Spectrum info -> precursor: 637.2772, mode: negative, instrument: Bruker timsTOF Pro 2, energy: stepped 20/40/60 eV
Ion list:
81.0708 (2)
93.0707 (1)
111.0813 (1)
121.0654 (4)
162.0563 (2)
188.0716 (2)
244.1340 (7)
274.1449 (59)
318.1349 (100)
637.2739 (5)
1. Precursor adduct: [2M-H]-
2. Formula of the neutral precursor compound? C17H21NO5
3. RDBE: 8
4. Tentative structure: COc1cc(CNC(=O)C2CC23CCOCC3)ccc1C(=O)O
